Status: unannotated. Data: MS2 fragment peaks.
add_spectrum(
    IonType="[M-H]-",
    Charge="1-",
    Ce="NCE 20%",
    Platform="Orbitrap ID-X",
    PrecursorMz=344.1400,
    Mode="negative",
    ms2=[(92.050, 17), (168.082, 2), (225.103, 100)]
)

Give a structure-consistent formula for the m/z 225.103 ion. C14H13N2O-
Which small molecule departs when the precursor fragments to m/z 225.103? C7H5NO
Which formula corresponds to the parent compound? C21H19N3O2
Unsaturation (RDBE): 14
What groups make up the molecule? amide; urea; benzene ring
Molecular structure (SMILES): CN(C(=O)c1cccc(NC(=O)Nc2ccccc2)c1)c1ccccc1
Which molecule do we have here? 3-[(anilinocarbonyl)amino]-N-methyl-N-phenylbenzamide
